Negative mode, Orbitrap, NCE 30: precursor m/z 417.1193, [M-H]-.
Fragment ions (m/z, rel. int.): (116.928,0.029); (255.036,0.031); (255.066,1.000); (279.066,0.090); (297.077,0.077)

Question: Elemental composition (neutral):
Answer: C21H22O9
Question: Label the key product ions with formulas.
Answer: 297.077 C17H13O5-; 279.066 C17H11O4-; 255.066 C15H11O4-
Question: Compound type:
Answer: Phenylpropanoids and polyketides > Flavonoids
Question: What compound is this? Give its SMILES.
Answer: O=C1CC(c2ccccc2)Oc2cc(OC3OC(CO)C(O)C(O)C3O)cc(O)c21
Question: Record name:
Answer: Pinocembrin-7-O-D-glucoside
